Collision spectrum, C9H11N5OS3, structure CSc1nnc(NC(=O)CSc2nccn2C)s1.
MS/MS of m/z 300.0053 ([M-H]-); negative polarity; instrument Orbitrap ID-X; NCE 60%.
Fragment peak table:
[40.006/43 41.014/97 41.998/146 [CNO-] 57.975/303 [CNS-] 82.017/203 113.017/1000 [C4H5N2S-] 121.051/122 127.033/281 [C5H7N2S-] 130.961/21 [C2HN3S2-] 153.012/109 [C6H5N2OS-] 195.034/513]
